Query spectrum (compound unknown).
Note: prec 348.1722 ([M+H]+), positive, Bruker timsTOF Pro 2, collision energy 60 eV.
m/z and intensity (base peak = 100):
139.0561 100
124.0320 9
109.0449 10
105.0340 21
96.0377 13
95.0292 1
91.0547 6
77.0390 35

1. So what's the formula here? C18H22FN3O3
2. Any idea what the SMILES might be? COc1ccc(CN2CCN(C(=O)c3c(C)noc3C)CC2)cc1F
